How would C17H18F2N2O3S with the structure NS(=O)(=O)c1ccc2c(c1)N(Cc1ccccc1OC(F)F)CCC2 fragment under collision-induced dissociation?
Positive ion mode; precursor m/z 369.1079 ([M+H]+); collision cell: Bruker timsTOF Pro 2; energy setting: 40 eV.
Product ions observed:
mz:83.030 ab:42; mz:91.055 ab:65; mz:107.050 ab:23; mz:109.045 ab:999; mz:157.046 ab:389; mz:211.054 ab:43; mz:212.061 ab:35; mz:289.127 ab:23
Ion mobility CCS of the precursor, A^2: 177.7
